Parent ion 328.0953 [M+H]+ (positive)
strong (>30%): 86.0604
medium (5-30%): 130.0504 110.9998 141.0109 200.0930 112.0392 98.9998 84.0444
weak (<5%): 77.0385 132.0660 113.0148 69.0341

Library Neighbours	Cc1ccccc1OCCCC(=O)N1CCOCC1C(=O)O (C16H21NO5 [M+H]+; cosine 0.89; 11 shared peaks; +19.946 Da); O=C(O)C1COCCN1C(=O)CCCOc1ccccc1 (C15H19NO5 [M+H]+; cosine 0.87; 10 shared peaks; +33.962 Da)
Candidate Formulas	C15H18ClNO5 (+2.1 ppm), C17H17N3S2 (+5.0 ppm), C9H19ClN5O4P (+5.2 ppm), C13H17ClF3NO3 (+9.5 ppm); 65 CHNOPSFCl formulas within 10 ppm
Formula	C15H18ClNO5
Precursor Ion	C15H19ClNO5+
Smiles	O=C(O)C1COCCN1C(=O)CCCOc1ccccc1Cl
Instrument	Bruker timsTOF Pro 2
Collision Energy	60 eV
Ccs	172.4
